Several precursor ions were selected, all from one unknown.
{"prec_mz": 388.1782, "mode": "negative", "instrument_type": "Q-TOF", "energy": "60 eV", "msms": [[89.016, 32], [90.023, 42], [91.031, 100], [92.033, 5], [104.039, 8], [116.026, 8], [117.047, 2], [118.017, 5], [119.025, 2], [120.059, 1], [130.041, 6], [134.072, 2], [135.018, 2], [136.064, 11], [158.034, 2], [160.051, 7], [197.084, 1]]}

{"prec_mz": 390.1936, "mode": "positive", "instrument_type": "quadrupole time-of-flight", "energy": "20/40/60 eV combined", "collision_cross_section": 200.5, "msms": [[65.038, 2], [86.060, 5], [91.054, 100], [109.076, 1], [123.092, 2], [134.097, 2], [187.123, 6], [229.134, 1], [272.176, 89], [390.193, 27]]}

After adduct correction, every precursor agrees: 389.1855 from 388.1782 as [M-H]-; 389.1863 from 390.1936 as [M+H]+.
- Neutral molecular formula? C22H23N5O2
- Fragmentation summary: from the [M-H]- precursor, 116.026 C6H2N3-; 104.039 C6H4N2-; 91.031 C5H3N2-; 90.023 C5H2N2-; 89.016 C5HN2-
- Molecular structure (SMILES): O1CCN(C(=O)c2ccc(C#N)[nH]2)C(c2c(C)nn(Cc3ccccc3)c2C)C1
